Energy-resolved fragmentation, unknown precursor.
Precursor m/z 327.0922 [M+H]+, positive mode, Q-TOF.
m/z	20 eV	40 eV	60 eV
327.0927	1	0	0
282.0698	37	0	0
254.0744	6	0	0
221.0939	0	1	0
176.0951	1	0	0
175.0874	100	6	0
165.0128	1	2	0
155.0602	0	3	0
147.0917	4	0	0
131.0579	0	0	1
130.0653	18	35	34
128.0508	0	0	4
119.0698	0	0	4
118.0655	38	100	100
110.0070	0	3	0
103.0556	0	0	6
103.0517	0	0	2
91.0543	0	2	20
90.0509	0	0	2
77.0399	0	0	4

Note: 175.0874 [C10H11N2O+] is the top peak at low CE, replaced by 118.0655 [C8H8N+] once the energy is high.
Assign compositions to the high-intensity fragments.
282.0698 C15H12N3OS+; 175.0874 C10H11N2O+; 130.0653 C9H8N+; 118.0655 C8H8N+; 91.0543 C7H7+
Provide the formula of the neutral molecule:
C16H14N4O2S
Any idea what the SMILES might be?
NC(=O)C1Cc2ccccc2N1Cc1nc(-c2cccs2)no1
